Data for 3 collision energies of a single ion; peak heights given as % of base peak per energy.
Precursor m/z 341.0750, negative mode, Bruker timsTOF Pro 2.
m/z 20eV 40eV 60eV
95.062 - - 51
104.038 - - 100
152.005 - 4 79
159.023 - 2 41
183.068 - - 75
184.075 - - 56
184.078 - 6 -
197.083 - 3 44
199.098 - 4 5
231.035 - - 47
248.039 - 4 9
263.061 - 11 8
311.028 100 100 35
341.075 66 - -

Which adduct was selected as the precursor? [M-H]-. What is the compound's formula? C13H18N4O3S2. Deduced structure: Cc1nc(S(=O)(=O)Nc2cccc(N=S(C)(C)=O)c2)cn1C.
